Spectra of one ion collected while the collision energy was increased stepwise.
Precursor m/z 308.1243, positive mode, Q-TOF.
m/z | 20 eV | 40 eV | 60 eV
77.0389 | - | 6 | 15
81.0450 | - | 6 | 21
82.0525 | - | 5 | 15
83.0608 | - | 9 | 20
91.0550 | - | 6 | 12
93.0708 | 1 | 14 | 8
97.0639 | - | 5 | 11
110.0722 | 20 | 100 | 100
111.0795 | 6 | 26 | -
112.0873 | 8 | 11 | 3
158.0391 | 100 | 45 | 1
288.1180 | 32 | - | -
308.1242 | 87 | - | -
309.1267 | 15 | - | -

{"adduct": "[M+H]+", "formula": "C12H19F2N3O2S", "name": "1-(2,2-difluorocyclohexyl)-N-methyl-N-(1-methyl-1H-pyrazol-3-yl)methanesulfonamide", "smiles": "O=S(=O)(CC1CCCCC1(F)F)N(C)c1ccn(C)n1"}
